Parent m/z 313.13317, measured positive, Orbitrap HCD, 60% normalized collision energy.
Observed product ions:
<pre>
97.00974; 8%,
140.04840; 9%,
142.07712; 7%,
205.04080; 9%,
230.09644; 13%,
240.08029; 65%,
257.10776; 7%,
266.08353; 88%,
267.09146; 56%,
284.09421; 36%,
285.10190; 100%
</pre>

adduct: [M+H]+
formula: C21H16N2O
smiles: CCOc1nc2c(c(-c3ccccc3)c1C#N)Cc1ccccc1-2
